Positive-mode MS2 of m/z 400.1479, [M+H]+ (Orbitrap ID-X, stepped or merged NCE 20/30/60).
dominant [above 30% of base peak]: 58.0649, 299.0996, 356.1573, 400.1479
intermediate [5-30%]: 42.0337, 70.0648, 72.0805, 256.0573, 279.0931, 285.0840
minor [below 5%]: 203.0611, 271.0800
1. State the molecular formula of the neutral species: C21H19F2N3O3
2. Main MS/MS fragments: 356.1573 C20H20F2N3O+; 299.0996 C17H13F2N2O+; 285.0840 C16H11F2N2O+; 279.0931 C17H12FN2O+; 72.0805 C4H10N+; 70.0648 C4H8N+; 58.0649 C3H8N+; 42.0337 C2H4N+
3. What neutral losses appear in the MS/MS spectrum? CO2 (carbon dioxide) to 356.1573
4. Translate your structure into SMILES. CN1CCN(c2cc3c(cc2F)c(=O)c(C(=O)O)cn3-c2ccc(F)cc2)CC1
5. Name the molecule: Difloxacin
